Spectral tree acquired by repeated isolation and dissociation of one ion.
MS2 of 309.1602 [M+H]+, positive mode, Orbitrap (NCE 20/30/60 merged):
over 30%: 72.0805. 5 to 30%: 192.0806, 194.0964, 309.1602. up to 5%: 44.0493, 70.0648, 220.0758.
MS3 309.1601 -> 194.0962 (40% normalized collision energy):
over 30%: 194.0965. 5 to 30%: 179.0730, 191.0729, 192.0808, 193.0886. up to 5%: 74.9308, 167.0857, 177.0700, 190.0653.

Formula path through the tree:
C19H21N2O2+ -(C5H9NO2)-> C14H12N+
Question: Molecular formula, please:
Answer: C19H20N2O2
Question: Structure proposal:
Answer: CN(C)CCOC(=O)C1c2ccccc2C=Cc2ncccc21
